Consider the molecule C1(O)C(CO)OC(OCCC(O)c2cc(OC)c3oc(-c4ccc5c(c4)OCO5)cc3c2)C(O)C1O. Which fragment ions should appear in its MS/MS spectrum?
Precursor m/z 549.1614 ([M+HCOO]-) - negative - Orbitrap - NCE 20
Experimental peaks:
strong (>30%): 503.1548 [C25H27O11-] 161.0457 [C6H9O5-] 113.0246 [C5H5O3-] 101.0245 [C4H5O3-] 89.0244 [C3H5O3-] 71.0138 [C3H3O2-] 44.9980 [CHO2-]
medium (5-30%): 59.0137 [C2H3O2-]
